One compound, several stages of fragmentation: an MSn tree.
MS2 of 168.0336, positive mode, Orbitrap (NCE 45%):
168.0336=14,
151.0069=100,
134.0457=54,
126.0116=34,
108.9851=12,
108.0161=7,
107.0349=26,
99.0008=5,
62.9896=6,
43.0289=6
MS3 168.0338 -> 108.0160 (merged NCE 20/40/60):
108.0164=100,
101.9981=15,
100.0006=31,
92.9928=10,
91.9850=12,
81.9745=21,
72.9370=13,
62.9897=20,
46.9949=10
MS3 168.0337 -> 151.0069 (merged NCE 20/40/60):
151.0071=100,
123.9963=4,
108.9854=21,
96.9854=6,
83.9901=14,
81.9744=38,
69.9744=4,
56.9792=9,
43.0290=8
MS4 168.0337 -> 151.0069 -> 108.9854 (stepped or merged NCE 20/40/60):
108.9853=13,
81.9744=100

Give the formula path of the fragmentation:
C5H6N5S+ -(H3N)-> C5H3N4S+ -(CH2N2)-> C4HN2S+
Adduct	[M+H]+
Formula	C5H5N5S
Np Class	Alkaloids > Pseudoalkaloids > Purine alkaloids
Smiles	Nc1nc(S)c2[nH]cnc2n1
Name	6-Thioguanine
